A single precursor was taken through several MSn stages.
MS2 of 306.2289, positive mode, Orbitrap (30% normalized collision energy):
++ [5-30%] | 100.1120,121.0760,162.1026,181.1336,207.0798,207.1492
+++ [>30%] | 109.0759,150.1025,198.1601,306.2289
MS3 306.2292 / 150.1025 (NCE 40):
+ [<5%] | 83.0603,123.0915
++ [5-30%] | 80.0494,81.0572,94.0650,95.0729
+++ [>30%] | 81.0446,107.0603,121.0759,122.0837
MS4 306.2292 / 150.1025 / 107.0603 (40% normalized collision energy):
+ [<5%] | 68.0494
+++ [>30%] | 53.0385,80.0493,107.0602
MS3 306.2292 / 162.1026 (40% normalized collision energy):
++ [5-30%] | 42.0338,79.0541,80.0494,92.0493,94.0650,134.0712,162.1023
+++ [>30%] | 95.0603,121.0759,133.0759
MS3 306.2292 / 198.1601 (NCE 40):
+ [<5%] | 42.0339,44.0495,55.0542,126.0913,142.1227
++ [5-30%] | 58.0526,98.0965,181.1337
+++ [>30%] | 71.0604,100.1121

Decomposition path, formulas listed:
C16H28N5O+, minus C8H16N2O gives C8H12N3+, minus C2H5N gives C6H7N2+
C16H28N5O+, minus C7H16N2O gives C9H12N3+
C16H28N5O+, minus C6H8N2 gives C10H20N3O+
Question: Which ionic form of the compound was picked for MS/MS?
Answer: [M+H]+
Question: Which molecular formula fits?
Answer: C16H27N5O
Question: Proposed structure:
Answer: Cn1cncc1C1CN(CC(=O)N2CCCCCC2)CC1N
